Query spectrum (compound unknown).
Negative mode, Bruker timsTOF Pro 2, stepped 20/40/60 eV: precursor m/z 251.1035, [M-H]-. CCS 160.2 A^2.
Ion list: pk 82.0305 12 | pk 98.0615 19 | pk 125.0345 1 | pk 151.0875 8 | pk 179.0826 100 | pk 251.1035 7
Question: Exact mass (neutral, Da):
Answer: 252.1110
Question: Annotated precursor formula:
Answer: C12H15N2O4-
Question: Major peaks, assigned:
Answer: 179.0826 C9H11N2O2-; 151.0875 C8H11N2O-; 98.0615 C5H8NO-; 82.0305 C4H4NO-
Question: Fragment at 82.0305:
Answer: C4H4NO-
Question: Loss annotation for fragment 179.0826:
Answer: C3H4O2
Question: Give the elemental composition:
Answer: C12H16N2O4
Question: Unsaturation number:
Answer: 6
Question: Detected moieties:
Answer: carboxylic acid; amide
Question: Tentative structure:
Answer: Cc1ocnc1C(=O)N(CCC(=O)O)CC1CC1
